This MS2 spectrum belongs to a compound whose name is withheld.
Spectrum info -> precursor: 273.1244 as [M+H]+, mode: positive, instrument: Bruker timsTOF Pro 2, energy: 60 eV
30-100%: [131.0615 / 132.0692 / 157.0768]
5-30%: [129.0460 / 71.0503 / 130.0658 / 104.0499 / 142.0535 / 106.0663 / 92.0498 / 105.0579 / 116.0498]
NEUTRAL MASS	272.1161
PRECURSOR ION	C15H17N2O3+
FRAGMENTS	157.0768 C10H9N2+; 132.0692 C8H8N2+; 131.0615 C8H7N2+; 129.0460 C8H5N2+; 71.0503 C4H7O+
FORMULA	C15H16N2O3
RDBE	9
GROUPS	amide; benzene ring
SMILES	Cc1cnc(-c2ccccc2NC(=O)C2CCCO2)o1
